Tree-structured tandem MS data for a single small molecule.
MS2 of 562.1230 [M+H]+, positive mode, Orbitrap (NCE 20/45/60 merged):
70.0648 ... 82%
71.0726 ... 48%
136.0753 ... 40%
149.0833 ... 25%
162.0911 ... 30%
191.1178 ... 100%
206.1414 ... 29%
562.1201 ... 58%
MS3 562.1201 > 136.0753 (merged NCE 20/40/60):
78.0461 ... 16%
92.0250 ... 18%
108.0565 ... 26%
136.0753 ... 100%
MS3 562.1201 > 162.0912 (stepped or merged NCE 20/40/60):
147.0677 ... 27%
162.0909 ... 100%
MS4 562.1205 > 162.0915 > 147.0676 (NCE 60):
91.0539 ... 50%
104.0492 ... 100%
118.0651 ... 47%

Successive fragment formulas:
C23H29BrN7O3S+ -(C15H19BrN6O2S)-> C8H10NO+
C23H29BrN7O3S+ -(C13H17BrN6O2S)-> C10H12NO+ -(CH3)-> C9H9NO+
formula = C23H28BrN7O3S
smiles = S(=O)(=O)(NC)c1ccccc1Nc1nc(Nc2ccc(N3CCN(C)CC3)cc2OC)ncc1Br
name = ALK inhibitor 1
